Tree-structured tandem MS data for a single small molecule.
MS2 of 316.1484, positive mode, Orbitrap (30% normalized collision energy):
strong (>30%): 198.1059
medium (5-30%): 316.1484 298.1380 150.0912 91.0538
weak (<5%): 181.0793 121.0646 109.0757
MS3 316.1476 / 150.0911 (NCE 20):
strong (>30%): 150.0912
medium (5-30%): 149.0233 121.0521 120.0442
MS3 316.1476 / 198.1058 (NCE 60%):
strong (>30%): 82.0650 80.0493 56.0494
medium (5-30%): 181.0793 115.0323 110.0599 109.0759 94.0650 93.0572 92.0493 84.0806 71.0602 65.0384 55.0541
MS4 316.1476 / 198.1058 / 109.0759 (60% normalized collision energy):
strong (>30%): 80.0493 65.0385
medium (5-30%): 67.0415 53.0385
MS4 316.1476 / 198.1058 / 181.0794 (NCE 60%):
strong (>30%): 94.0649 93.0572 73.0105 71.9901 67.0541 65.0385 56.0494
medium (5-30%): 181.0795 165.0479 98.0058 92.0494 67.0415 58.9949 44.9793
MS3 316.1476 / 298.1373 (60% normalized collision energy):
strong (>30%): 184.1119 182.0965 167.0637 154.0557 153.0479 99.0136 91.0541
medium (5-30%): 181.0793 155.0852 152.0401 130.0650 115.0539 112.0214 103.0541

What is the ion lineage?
C17H22N3OS+, minus C8H10N2S gives C9H12NO+
C17H22N3OS+, minus C8H6O gives C9H16N3S+, minus H3N gives C9H13N2S+
C17H22N3OS+, minus H2O gives C17H20N3S+
{"adduct": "[M+H]+", "formula": "C17H21N3OS", "smiles": "CCc1nnc(C2CCN(C(=O)Cc3ccccc3)CC2)s1"}
